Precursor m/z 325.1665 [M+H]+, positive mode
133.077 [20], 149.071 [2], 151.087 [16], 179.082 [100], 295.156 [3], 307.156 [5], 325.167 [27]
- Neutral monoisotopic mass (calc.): 324.1586
- Possible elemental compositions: C18H20N4O2 (+1.8 ppm), C10H24N6O4S (+3.9 ppm), C13H21ClN8 (+4.5 ppm); 33 CHNOPSFCl formulas within 10 ppm
- From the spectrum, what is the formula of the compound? C18H20N4O2
- Top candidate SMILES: CN(Cc1cccc(C#N)c1)C(=O)c1cn(C)nc1C1CCOC1
- Instrument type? Bruker timsTOF Pro 2
- CE: 20 eV
- CCS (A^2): 177.1
